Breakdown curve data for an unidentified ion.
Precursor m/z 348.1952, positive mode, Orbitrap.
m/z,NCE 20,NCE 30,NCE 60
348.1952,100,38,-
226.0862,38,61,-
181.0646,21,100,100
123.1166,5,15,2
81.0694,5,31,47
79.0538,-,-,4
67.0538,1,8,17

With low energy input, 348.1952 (C23H26NO2+) is the prominent product ion; with high energy input, 181.0646 (C13H9O+) is.
Question: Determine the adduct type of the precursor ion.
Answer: [M+H]+
Question: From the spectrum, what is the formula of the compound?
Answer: C23H25NO2
Question: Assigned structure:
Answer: CC(NC(=O)C1c2ccccc2Oc2ccccc21)C1CC2CCC1C2
